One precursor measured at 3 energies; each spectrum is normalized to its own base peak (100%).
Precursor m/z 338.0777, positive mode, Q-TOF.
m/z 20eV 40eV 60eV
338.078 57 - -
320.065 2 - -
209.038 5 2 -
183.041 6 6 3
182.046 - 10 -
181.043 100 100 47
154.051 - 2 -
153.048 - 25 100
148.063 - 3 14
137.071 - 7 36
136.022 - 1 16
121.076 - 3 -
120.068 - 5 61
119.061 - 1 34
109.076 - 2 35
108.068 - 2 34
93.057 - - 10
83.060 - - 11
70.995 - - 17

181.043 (C8H9N2OS+) dominates at low energy and 153.048 (C7H9N2S+) at high energy.
1. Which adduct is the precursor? [M+H]+
2. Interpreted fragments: 181.043 C8H9N2OS+, 153.048 C7H9N2S+, 136.022 C7H6NS+
3. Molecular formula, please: C15H13F2N3O2S
4. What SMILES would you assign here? O=C(Cc1csc(N2CCCC2=O)n1)Nc1cc(F)ccc1F
5. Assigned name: N-(2,5-difluorophenyl)-2-[2-(2-oxopyrrolidin-1-yl)-1,3-thiazol-4-yl]acetamide
